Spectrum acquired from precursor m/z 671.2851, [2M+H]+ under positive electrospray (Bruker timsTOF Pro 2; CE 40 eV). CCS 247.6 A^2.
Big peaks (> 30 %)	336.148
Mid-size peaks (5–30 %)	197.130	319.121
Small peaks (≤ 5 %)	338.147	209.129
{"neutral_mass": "335.1401", "formula": "C17H22ClN3O2", "fragments": "336.148 C17H23ClN3O2+; 319.121 C17H20ClN2O2+; 197.130 C10H17N2O2+", "name": "4-[3-(aminomethyl)piperidine-1-carbonyl]-1-(2-chlorophenyl)pyrrolidin-2-one", "smiles": "NCC1CCCN(C(=O)C2CC(=O)N(c3ccccc3Cl)C2)C1"}
